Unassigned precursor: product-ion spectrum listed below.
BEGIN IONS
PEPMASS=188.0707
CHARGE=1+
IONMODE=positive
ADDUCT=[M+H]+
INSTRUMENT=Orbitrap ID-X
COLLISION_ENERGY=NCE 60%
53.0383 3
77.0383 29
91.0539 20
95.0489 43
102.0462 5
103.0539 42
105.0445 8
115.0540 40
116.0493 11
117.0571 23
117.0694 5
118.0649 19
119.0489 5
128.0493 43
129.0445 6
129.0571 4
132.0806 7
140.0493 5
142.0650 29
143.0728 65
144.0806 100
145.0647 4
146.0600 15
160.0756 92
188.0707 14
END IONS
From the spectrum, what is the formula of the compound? C11H9NO2
Write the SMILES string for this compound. c1(C)cc(C(=O)O)c2ccccc2n1
